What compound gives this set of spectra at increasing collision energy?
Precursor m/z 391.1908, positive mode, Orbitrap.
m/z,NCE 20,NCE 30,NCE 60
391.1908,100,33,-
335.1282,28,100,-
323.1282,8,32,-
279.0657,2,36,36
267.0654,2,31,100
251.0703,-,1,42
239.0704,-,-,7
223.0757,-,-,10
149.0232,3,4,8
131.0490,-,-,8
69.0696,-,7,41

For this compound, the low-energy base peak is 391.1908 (C25H27O4+) and the high-energy base peak is 267.0654 (C16H11O4+).
- What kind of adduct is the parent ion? [M+H]+
- Assign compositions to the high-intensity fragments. 335.1282 C21H19O4+; 323.1282 C20H19O4+; 279.0657 C17H11O4+; 267.0654 C16H11O4+; 251.0703 C16H11O3+; 223.0757 C15H11O2+; 69.0696 C5H9+
- So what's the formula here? C25H26O4
- Based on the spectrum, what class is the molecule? Phenylpropanoids and polyketides > Isoflavonoids > Isoflav-2-enes
- Predicted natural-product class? Shikimates and Phenylpropanoids; Isoflavonoids; Isoflavones
- Any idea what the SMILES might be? CC(C)=CCc1cc(-c2coc3c(CC=C(C)C)c(O)ccc3c2=O)ccc1O
- Best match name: Erysubin f
- Most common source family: Fabaceae
